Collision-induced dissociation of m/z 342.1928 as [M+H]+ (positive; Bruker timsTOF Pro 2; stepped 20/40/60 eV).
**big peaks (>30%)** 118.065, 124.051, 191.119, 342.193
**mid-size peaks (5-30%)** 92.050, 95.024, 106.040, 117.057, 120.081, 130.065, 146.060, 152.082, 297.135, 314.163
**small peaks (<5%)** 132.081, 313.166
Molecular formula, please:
C18H23N5O2
Structure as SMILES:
CCOc1cncc(NCC2CC(=O)N(CC)C2c2cccnc2)n1
Putative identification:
(4S,5R)-4-{[(6-ethoxypyrazin-2-yl)amino]methyl}-1-ethyl-5-(pyridin-3-yl)pyrrolidin-2-one
